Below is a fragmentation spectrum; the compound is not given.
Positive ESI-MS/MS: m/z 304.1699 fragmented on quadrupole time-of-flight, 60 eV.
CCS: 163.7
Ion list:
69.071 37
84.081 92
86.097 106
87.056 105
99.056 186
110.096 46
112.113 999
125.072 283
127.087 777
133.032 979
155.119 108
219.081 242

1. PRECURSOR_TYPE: [M+H]+
2. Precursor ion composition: C13H26N3O3S+
3. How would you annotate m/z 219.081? C8H15N2O3S+
4. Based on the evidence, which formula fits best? C13H25N3O3S
5. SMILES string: O=C(NCCN1CCCCC1)NCC1CCS(=O)(=O)C1
6. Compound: 3-[(1,1-dioxo-1lambda6-thiolan-3-yl)methyl]-1-[2-(piperidin-1-yl)ethyl]urea
